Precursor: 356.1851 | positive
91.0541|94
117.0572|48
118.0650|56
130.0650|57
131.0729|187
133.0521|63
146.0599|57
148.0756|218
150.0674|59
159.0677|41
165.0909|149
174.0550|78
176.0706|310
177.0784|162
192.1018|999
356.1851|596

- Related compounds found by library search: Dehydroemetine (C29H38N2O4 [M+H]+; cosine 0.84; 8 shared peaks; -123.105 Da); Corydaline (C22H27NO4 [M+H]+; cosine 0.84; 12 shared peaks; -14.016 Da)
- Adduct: [M+H]+
- Formula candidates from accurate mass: C21H25NO4 (-1.5 ppm), C13H27ClFN5O3 (-2.3 ppm), C22H26FNS (+2.3 ppm); 23 CHNOPSFCl formulas within 5 ppm
- Identify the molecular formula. C21H25NO4
- What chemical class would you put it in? Protoberberine alkaloids and derivatives
- Compound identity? D-Tetrahydropalmatine
- Structure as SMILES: COc1cc2c(cc1OC)C1Cc3ccc(OC)c(OC)c3CN1CC2
- Found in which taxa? Corydalis cava, Stephania venosa and 49 more
- MS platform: Orbitrap ID-X, MSn scans merged into one pseudo-MS2
- Energy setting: stepped or merged NCE 20/40/45/60
